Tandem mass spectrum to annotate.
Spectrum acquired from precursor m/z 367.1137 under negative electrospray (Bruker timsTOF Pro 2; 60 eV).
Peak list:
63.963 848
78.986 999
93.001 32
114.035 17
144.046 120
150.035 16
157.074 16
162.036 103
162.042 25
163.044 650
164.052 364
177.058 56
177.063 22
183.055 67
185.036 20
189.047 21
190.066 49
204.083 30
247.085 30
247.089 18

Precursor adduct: [M-H]-. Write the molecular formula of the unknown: C17H21FN2O4S. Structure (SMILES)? CC(CS(C)(=O)=O)N(C(=O)c1cc2c(cc1F)NC(=O)CC2)C1CC1.
